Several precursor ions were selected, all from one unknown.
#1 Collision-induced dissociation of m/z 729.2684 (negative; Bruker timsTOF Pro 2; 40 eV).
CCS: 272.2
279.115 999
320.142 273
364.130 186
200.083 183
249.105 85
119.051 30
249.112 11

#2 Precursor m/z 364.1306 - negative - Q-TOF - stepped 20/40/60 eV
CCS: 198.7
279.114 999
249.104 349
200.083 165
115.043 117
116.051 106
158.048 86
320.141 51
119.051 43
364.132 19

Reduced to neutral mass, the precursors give 365.1378 from 729.2684 as [2M-H]-; 365.1379 from 364.1306 as [M-H]-.
{"formula": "C20H19N3O4", "fragments": "from the [2M-H]- precursor, 364.130 C20H18N3O4-, 320.142 C19H18N3O2-, 200.083 C11H10N3O-", "smiles": "O=C(NCc1ccc(OC)c(C(=O)O)c1)c1ccc(-n2nccc2C)cc1"}
